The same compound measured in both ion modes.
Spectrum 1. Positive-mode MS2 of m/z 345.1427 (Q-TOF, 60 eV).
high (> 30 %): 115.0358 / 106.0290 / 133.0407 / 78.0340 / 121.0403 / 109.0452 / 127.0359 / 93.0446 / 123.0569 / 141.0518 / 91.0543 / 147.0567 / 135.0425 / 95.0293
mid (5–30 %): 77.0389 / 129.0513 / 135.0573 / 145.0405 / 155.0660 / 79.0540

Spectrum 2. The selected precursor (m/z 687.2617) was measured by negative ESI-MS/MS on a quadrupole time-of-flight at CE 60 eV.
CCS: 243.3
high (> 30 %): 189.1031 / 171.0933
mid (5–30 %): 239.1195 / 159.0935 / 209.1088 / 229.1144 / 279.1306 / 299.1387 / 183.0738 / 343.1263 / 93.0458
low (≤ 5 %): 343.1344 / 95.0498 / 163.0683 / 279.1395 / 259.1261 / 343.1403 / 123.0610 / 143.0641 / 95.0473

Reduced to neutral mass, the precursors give 344.1354 from 345.1427 as [M+H]+, 344.1345 from 687.2617 as [2M-H]-.
1. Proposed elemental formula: C16H19F3N2O3
2. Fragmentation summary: from the [M+H]+ precursor, 127.0359 C7H5F2+; 115.0358 C6H5F2+; 106.0290 C6H4NO+; 93.0446 C5H5N2+; 78.0340 C5H4N+
3. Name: 2-[5-(trifluoromethyl)-9-oxa-2-azaspiro[5.5]undecan-2-yl]pyridine-3-carboxylic acid
4. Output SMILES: O=C(O)c1cccnc1N1CCC(C(F)(F)F)C2(CCOCC2)C1
